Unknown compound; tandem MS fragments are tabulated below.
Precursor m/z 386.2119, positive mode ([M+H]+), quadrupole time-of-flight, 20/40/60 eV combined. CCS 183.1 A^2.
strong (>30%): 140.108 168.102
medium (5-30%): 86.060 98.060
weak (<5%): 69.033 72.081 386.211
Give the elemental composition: C18H31N3O4S
Identify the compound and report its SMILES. O=C1CCCN1C(C(=O)N1CCC(S(=O)(=O)N2CCCC2)CC1)C(C)C
